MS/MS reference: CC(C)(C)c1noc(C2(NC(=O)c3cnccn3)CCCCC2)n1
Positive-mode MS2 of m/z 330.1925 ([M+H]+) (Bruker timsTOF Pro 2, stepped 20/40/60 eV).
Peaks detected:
strong (>30%): 204.1140 [C11H14N3O+] 207.1501 [C12H19N2O+] 330.1928 [C17H24N5O2+]
medium (5-30%): 79.0295 [C4H3N2+] 79.0544 [C6H7+] 81.0705 [C6H9+] 107.0245 [C5H3N2O+] 124.0525 [C5H6N3O+] 176.1189 [C10H14N3+] 186.1036 [C11H12N3+]
weak (<5%): 109.0652 [C7H9O+] 151.0870 [C8H11N2O+]
